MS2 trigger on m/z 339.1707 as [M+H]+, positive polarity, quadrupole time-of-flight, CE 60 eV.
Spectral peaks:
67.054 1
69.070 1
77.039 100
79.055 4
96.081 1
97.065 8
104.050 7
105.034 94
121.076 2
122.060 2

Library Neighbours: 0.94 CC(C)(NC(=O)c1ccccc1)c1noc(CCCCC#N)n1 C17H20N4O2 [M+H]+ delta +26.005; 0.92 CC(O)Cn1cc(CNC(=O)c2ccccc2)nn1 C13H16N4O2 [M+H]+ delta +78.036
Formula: C20H22N2O3
Fragments: 105.034 C7H5O+; 104.050 C7H6N+; 97.065 C6H9O+; 79.055 C6H7+; 77.039 C6H5+
Groups: amide, benzene ring
Smiles: O=C(NCC1(NC(=O)c2ccccc2)CCOCC1)c1ccccc1
